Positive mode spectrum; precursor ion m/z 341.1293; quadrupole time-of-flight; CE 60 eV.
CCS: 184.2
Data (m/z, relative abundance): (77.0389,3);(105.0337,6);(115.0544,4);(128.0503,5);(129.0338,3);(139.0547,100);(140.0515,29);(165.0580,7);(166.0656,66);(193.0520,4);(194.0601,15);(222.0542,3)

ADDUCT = [M+H]+
FORMULA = C22H16N2O2
SMILES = N1(C(=O)c2ccc3noc(-c4ccccc4)c3c2)CCc2ccccc21
NAME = 5-(2,3-dihydro-1H-indole-1-carbonyl)-3-phenyl-2,1-benzoxazole
